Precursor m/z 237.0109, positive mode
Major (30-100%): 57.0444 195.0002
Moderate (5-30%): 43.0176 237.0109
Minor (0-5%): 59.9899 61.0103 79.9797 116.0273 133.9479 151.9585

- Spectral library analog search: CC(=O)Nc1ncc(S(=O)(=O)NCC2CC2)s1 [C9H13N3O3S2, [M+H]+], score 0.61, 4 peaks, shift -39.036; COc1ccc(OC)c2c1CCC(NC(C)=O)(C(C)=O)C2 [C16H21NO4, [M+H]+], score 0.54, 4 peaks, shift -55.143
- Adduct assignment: [M+H]+
- What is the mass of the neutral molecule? 236.0038
- what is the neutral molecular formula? C5H8N4O3S2
- What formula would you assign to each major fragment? 195.0002 C3H7N4O2S2+, 116.0273 C3H6N3S+, 79.9797 H2NO2S+, 43.0176 C2H3O+
- Neutral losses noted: C2H2O (ketene) to 195.0002
- Structural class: Azoles / Thiadiazoles
- Substructures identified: sulfonamide
- What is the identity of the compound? methazolamide
- Compound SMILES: CC(=O)N=c1sc(S(N)(=O)=O)nn1C
- Instrument: Orbitrap ID-X
- Which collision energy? stepped or merged NCE 20/30/60
